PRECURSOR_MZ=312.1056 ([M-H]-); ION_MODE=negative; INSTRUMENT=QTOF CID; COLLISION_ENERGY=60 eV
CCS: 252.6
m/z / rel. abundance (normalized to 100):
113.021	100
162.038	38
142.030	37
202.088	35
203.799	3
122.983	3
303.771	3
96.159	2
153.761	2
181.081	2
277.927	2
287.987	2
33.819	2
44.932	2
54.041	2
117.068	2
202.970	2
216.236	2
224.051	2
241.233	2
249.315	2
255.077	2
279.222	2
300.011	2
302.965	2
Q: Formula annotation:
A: C15H17F2NO4
Q: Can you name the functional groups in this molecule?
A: carboxylic acid, amide, benzene ring, morpholine, aryl fluoride
Q: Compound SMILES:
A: C(C(=O)O)C1COCCN1C(=O)CCc1cccc(F)c1F
